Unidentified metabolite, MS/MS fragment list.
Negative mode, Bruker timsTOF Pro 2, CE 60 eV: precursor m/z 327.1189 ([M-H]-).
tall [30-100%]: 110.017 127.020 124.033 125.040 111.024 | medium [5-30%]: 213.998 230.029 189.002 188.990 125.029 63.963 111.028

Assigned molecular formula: C15H21FN2O3S
Elucidated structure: C=CCN1CCC(NS(=O)(=O)c2ccc(F)c(OC)c2)CC1
